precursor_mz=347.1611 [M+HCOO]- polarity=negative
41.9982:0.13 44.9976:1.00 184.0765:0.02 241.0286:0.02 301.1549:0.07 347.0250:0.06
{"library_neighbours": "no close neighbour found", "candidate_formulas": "C17H22N2O3 (-0.5 ppm), C9H24ClFN6O2 (-1.4 ppm), C11H23N6O2P (+2.9 ppm), C10H19FN8O2 (+4.6 ppm); 13 CHNOPSFCl formulas within 5 ppm", "formula": "C17H22N2O3", "precursor_ion": "C18H23N2O5-", "diagnostic_ions": "41.9982 = cyanate", "smiles": "CC1(O)CC(NC(=O)OC(C)(C)C)(c2ccc(C#N)cc2)C1", "instrument": "Orbitrap ID-X, MSn scans merged into one pseudo-MS2", "collision_energy": "NCE 15/20/40/60 merged"}
